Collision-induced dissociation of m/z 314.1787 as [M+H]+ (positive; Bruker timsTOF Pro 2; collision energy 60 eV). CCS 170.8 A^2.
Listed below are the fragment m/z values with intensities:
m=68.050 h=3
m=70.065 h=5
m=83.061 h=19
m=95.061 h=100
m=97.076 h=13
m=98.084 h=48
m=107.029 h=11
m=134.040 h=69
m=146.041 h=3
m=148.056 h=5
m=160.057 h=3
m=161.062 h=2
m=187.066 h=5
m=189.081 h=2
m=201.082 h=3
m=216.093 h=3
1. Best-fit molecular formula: C17H20FN5
2. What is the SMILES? Cn1ccnc1CN1CCN(Cc2ccc(F)cc2C#N)CC1
